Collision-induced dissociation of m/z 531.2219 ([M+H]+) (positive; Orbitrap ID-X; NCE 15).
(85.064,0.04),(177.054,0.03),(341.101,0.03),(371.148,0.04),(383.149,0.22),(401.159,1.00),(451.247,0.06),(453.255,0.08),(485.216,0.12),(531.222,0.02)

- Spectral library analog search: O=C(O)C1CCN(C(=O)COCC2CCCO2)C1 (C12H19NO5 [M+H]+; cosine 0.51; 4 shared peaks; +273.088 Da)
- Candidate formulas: C20H29F3N10O2S (-0.3 ppm), C20H35ClF3N6O3P (-0.5 ppm), C28H34O10 (-1.1 ppm), C27H33Cl2FN6 (+3.5 ppm), C28H36FN2O3PS (-4.2 ppm); 205 CHNOPSFCl formulas within 5 ppm
- Formula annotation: C28H34O10
- Which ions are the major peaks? 485.216 C27H33O8+; 401.159 C22H25O7+; 383.149 C22H23O6+
- State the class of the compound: Tannins
- Biosynthetic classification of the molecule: Shikimates and Phenylpropanoids; Lignans
- SMILES: COc1cc2c(c(OC)c1OC)-c1c3cc4c(c1OCC(C)C(C)(O)C(=O)OC2C(C)(O)C(C)C3)OCO4
- What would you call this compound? Gomisin D
- The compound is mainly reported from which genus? Schisandra
